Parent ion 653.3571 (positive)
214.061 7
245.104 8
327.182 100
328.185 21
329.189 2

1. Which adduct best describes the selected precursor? [2M+H]+
2. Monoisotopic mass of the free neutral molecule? 326.1743
3. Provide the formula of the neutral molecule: C18H22N4O2
4. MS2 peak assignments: 327.182 C18H23N4O2+, 245.104 C12H13N4O2+, 214.061 C11H8N3O2+
5. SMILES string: CN(C(=O)c1ccc(NC(=O)c2cc[nH]n2)cc1)C1CCCCC1
6. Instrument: Bruker timsTOF Pro 2
7. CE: 40 eV
8. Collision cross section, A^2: 267.7
